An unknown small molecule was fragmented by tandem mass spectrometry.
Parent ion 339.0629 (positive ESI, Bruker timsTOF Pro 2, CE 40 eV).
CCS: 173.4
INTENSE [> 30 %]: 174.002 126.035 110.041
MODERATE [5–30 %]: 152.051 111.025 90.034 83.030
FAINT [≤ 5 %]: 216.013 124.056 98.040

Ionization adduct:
[M+H]+
Composition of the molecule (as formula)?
C12H13F3N2O4S
Structural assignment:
CC(=O)Nc1ccc(S(=O)(=O)N2CC(OC(F)F)C2)cc1F
So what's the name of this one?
N-(4-{[3-(difluoromethoxy)azetidin-1-yl]sulfonyl}-2-fluorophenyl)acetamide
